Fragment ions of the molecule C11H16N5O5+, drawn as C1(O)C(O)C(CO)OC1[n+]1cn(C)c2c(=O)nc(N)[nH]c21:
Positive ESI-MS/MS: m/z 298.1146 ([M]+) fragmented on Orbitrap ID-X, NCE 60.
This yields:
166.073(100.0) C6H8N5O+ / 167.057(54.7) / 124.050(17.9) /
149.046(14.2) C6H5N4O+ / 142.061(9.2)
